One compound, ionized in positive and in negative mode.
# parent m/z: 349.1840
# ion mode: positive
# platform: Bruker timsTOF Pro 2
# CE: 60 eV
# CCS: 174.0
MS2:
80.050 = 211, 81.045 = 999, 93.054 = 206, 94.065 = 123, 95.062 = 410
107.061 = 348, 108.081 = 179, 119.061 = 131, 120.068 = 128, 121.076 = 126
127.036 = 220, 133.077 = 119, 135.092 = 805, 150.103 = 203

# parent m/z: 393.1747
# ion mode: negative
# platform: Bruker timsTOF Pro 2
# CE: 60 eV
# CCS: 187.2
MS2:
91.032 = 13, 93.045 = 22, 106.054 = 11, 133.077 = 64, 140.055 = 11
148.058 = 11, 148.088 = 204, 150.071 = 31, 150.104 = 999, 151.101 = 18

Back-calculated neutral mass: 348.1767 from 349.1840 as [M+H]+, 348.1765 from 393.1747 as [M+HCOO]-.
Determine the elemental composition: C18H22F2N4O
Annotate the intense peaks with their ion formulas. from the [M+HCOO]- precursor, 150.104 C8H12N3-, 150.071 C9H9FN-, 148.088 C8H10N3-, 133.077 C8H9N2-
Structure, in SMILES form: CC(CNC(=O)N1CCC(c2ccn[nH]2)CC1)c1ccc(F)cc1F
